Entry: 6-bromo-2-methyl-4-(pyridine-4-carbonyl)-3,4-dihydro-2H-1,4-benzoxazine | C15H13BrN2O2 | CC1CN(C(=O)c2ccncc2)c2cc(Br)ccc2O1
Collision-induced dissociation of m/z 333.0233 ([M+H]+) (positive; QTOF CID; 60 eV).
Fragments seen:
(78.0347, 7) C5H4N+; (79.0424, 100) C5H5N+; (93.0581, 3); (119.0366, 3) C7H5NO+; (156.0689, 4); (197.9557, 11) C7H5BrNO+; (234.9866, 2)
